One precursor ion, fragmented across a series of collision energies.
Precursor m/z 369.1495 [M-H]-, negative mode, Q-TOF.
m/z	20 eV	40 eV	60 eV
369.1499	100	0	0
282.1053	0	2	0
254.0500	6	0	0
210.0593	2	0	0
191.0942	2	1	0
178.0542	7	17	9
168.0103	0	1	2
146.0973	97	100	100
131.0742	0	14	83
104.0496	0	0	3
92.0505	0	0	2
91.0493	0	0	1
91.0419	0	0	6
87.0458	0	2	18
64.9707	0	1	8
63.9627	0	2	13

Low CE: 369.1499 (C17H25N2O5S-) most intense. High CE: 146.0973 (C10H12N-) most intense.
1. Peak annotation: 178.0542 C6H12NO3S-; 146.0973 C10H12N-; 131.0742 C9H9N-; 87.0458 C4H7O2-; 63.9627 O2S-
2. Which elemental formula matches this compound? C17H26N2O5S
3. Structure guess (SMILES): C1CN(S(=O)(=O)Nc2ccc(CC(CC)C(=O)O)cc2)CCC1OC
